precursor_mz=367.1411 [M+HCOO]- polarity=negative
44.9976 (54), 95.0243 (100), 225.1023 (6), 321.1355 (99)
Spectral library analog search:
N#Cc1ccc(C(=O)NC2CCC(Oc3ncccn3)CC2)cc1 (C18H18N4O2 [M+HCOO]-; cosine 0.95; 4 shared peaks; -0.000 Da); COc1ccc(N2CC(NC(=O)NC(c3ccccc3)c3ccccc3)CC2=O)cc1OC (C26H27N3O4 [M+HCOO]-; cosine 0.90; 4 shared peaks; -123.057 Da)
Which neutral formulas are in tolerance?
C18H18N4O2 (-0.2 ppm), C10H19F5N4O2 (+0.2 ppm), C12H24Cl2N6 (-3.3 ppm), C7H21ClF2N8O2 (-4.7 ppm); 21 CHNOPSFCl formulas within 5 ppm
Provide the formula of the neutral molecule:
C18H18N4O2
What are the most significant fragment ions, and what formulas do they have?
321.1355 C18H17N4O2-, 225.1023 C14H13N2O-
Identify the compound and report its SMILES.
O=C(Cc1c[nH]c2ccccc12)N1CCC(Oc2cnccn2)C1
Which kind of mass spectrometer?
Orbitrap ID-X
Energy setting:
NCE 15/20/60 merged
